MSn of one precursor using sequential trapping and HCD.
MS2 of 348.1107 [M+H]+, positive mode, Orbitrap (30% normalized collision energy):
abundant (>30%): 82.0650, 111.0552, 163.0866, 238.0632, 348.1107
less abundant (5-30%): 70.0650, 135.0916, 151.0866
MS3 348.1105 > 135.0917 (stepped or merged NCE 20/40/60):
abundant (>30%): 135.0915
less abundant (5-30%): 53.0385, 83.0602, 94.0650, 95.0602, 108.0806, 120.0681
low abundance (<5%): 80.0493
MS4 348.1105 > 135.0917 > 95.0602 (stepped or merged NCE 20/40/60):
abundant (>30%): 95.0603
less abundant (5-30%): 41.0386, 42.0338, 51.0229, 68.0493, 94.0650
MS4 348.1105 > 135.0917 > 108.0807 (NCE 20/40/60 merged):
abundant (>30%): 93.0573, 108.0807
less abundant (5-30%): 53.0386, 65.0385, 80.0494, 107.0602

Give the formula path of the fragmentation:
C17H19ClN3O3+ -(C9H8ClNO3)-> C8H11N2+ -(C3H4)-> C5H7N2+
C17H19ClN3O3+ -(C9H8ClNO3)-> C8H11N2+ -(CHN)-> C7H10N+
What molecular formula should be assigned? C17H18ClN3O3. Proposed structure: Cc1ccc(=O)n(CC2CN(C(=O)COc3cccc(Cl)c3)C2)n1.
